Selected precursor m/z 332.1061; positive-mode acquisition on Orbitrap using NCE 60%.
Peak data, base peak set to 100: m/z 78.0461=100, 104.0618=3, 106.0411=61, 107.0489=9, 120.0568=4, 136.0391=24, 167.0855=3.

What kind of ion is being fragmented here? [M+H]+
Proposed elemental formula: C16H17N3O3S
What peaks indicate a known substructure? 107.0489 = hydroxybenzyl
Is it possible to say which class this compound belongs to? Benzene and substituted derivatives / Nitrobenzenes
Which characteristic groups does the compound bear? nitro, thioether, benzene ring
Give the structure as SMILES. N=C(N)SCCc1ccc(OCc2ccc([N+](=O)[O-])cc2)cc1
Identity: 2-[4-[(4-nitrophenyl)methoxy]phenyl]ethyl carbamimidothioate
